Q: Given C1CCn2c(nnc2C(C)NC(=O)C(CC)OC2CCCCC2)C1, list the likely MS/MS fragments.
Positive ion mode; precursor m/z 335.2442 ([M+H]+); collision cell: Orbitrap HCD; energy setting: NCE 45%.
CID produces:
ABUNDANT (30-100%)	124.0865 [C6H10N3+], 150.1022 [C8H12N3+], 167.1289 [C8H15N4+]
LESS ABUNDANT (5-30%)	83.0853 [C6H11+], 207.1603 [C11H19N4+], 253.1658 [C12H21N4O2+]
